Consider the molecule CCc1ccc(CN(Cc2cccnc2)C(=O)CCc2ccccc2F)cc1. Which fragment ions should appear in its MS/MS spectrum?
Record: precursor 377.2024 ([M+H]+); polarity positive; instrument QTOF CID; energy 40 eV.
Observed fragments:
91.055 9
92.050 3 C6H6N+
93.058 11
94.066 100
107.061 10
109.046 2 C7H6F+
117.071 4
119.087 84
121.077 2
123.061 7 C8H8F+
134.098 24
198.129 3
225.139 2
227.155 9
257.109 3 C15H14FN2O+
377.203 14 C24H26FN2O+
Collision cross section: 185.4
